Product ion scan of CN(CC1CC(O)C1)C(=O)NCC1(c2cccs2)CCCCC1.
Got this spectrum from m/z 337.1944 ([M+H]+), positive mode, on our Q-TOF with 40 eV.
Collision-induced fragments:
[mz = 67.054, I = 0.68, annotation = C5H7+; mz = 82.065, I = 0.12, annotation = C5H8N+; mz = 85.065, I = 0.23, annotation = C5H9O+; mz = 88.039, I = 0.45; mz = 95.086, I = 0.11, annotation = C7H11+; mz = 97.011, I = 0.62, annotation = C5H5S+; mz = 98.097, I = 0.87, annotation = C6H12N+; mz = 110.990, I = 0.13; mz = 116.107, I = 1.00, annotation = C6H14NO+; mz = 142.087, I = 0.76, annotation = C7H12NO2+]
CCS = 178.9
